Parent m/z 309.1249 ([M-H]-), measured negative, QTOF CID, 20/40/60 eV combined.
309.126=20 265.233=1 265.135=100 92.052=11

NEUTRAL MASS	310.1317
CANDIDATE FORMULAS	C18H18N2O3 (+1.4 ppm), C10H22N4O5S (+3.5 ppm), C17H23ClO3 (-4.5 ppm); 39 CHNOPSFCl formulas within 10 ppm
FORMULA	C18H18N2O3
NEUTRAL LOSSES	CO2 (carbon dioxide) to 265.135
SMILES	c1(C(=O)N2Cc3ccccc3C(C)C2)cc(C(=O)O)cnc1C
NAME	6-methyl-5-(4-methyl-1,2,3,4-tetrahydroisoquinoline-2-carbonyl)pyridine-3-carboxylic acid
